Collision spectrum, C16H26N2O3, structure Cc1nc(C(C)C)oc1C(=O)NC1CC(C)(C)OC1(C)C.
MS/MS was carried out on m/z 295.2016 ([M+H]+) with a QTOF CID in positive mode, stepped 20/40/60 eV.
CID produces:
M/Z | Abundance
:--- | :---
295.2023 | 100.0
110.0605 | 21.7
126.0919 | 21.1
111.0682 | 18.5
239.1399 | 12.7
169.0980 | 11.4
152.0713 | 7.9
237.1604 | 7.1
84.0445 | 6.7
221.1289 | 3.7
154.0770 | 3.5
124.0761 | 3.3
